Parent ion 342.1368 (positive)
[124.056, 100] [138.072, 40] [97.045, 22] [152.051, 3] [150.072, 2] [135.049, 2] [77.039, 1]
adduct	[M+H]+
formula	C17H16FN5O2
precursor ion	C17H17FN5O2+
name	2-(3-fluorophenyl)-2-[methyl({[3-(pyridin-2-yl)-1,2,4-oxadiazol-5-yl]methyl})amino]acetamide
smiles	CN(Cc1nc(-c2ccccn2)no1)C(C(N)=O)c1cccc(F)c1
instrument	Bruker timsTOF Pro 2
collision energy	60 eV
ccs	174.3
